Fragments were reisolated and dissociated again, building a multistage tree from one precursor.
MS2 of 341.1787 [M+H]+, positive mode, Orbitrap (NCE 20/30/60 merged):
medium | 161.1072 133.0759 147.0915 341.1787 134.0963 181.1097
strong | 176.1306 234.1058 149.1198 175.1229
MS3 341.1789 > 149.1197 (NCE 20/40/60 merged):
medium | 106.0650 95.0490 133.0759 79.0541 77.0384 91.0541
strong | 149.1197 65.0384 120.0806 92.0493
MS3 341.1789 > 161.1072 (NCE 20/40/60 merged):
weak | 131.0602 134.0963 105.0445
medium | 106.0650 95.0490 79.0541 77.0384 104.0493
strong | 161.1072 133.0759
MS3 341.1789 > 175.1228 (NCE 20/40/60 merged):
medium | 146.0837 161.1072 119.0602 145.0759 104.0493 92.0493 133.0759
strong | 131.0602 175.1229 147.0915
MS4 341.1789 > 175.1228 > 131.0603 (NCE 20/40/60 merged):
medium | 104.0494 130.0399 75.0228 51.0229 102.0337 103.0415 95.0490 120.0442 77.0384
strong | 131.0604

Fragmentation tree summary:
C19H25N4S+ -(C9H10N3S)-> C10H15N+
C19H25N4S+ -(C9H12N2S)-> C10H13N2+
C19H25N4S+ -(C8H10N2S)-> C11H15N2+ -(C3H8)-> C8H7N2+
Q: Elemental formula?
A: C19H24N4S
Q: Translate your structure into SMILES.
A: CCN(CC)c1ccc(C=NNC(=S)NCc2ccccc2)cc1
